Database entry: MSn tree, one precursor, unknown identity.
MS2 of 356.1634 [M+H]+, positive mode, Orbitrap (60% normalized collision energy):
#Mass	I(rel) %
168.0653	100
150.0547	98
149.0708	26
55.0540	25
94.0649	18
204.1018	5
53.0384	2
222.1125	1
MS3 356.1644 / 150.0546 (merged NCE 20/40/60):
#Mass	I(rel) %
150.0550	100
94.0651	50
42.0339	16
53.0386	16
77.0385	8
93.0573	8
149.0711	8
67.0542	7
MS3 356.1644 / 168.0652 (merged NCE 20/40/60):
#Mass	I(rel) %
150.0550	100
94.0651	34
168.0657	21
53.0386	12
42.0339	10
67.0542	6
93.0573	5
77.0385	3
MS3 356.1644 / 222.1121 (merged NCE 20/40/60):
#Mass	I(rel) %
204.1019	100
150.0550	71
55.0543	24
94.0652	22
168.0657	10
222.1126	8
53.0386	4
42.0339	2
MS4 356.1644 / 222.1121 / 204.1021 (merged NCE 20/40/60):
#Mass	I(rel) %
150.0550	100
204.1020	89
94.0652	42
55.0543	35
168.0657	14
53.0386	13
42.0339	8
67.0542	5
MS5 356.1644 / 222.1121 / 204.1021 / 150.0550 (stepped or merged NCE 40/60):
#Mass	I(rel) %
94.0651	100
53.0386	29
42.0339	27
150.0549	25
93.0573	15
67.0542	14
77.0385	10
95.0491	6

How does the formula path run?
C16H26N3O4S+, minus C8H18N2O2S gives C8H8NO2+
Question: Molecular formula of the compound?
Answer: C16H25N3O4S
Question: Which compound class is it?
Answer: Pyridinecarboxylic acids and derivatives
Question: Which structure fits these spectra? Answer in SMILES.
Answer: Cc1cc(C)n(CC2CC2)c(=O)c1C(=O)NCCS(=O)(=O)N(C)C
